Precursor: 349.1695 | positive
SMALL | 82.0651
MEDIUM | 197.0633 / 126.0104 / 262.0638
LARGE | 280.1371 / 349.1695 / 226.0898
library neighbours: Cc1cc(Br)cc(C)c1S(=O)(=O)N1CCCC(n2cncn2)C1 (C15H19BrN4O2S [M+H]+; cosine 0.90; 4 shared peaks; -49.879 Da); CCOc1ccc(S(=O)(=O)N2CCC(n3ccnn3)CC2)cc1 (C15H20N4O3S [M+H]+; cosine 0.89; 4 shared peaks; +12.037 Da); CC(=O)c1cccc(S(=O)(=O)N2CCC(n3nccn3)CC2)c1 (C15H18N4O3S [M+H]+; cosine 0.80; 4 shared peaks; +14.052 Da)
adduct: [M+H]+
candidate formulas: C17H30ClO3P (+0.3 ppm), C17H24N4O2S (+0.7 ppm), C12H25ClN8S (+3.1 ppm), C16H28O6S (+4.5 ppm); 27 CHNOPSFCl formulas within 5 ppm
formula: C17H24N4O2S
smiles: C1(n2nccn2)CCN(S(=O)(=O)c2ccc(C(C)(C)C)cc2)CC1
instrument: Orbitrap ID-X
collision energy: NCE 20%
